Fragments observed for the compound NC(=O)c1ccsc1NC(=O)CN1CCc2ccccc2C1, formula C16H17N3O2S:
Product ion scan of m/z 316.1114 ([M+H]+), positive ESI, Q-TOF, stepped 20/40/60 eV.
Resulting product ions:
strong (>30%): 146.0971 [C10H12N+] 299.0856 [C16H15N2O2S+]
medium (5-30%): 316.1122 [C16H18N3O2S+] 117.0705 [C9H9+] 119.0864 [C9H11+] 131.0705 105.0703 [C8H9+] 152.0174 [C7H6NOS+] 124.0225 [C6H6NS+] 91.0548 [C7H7+] 144.0811 [C10H10N+] 130.0662 [C9H8N+]
